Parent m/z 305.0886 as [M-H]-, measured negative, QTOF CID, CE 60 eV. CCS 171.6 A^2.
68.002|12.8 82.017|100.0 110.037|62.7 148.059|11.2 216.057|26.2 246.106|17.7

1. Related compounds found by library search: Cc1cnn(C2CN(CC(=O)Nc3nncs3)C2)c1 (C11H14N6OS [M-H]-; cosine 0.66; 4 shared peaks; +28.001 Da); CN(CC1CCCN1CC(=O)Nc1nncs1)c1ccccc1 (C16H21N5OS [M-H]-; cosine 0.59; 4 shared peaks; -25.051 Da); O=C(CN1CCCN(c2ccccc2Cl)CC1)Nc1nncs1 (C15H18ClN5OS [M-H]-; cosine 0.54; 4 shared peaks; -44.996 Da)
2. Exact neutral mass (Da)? 306.0951
3. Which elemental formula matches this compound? C14H15FN4OS
4. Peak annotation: 82.017 C3H2N2O-; 68.002 C2N2O-
5. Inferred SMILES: CC1c2ccc(F)cc2CCN1CC(=O)Nc1nncs1
